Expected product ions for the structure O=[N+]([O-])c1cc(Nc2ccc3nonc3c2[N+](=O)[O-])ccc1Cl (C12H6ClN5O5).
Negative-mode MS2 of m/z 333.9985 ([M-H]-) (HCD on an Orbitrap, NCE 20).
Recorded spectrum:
45.993 6 NO2-
116.025 17 C6H2N3-
241.005 8 C12H4ClN3O-
256.999 9 C12H4ClN3O2-
258.007 28 C12H5ClN3O2-
286.997 67 C12H4ClN4O3-
288.005 65 C12H5ClN4O3-
333.997 100 C12H5ClN5O5-
